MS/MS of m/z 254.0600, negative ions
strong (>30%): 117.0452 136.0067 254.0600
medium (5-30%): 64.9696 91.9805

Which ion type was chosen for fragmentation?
[M-H]-
Exact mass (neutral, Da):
255.0678
Possible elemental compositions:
C9H15ClFNO4 (-0.3 ppm), C10H13N3O3S (-1.9 ppm), C11H14NO4P (+4.8 ppm); 13 CHNOPSFCl formulas within 5 ppm
What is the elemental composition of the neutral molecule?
C10H13N3O3S
Proposed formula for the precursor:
C10H12N3O3S-
Note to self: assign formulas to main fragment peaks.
136.0067 C3H6NO3S-, 117.0452 C7H5N2-, 91.9805 CH2NO2S-, 64.9696 HO2S-
Connectivity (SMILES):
CC(O)CNS(=O)(=O)c1c[nH]c2ncccc12
Instrument:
Orbitrap ID-X
Collision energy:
NCE 20
